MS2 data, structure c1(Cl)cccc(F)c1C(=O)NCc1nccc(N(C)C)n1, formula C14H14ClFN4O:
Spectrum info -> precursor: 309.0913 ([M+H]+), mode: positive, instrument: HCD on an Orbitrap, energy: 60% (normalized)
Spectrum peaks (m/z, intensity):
44.0493 ... 0.194 [C2H6N+], 53.0383 ... 0.026, 66.0335 ... 0.022, 68.0491 ... 0.032, 70.0648 ... 0.252, 80.0491 ... 0.036, 82.0648 ... 0.146, 93.0444 ... 0.182 [C5H5N2+], 95.0600 ... 0.037 [C5H7N2+], 96.0679 ... 0.029, 136.0867 ... 0.237 [C7H10N3+], 156.9849 ... 1.000 [C7H3ClFO+]
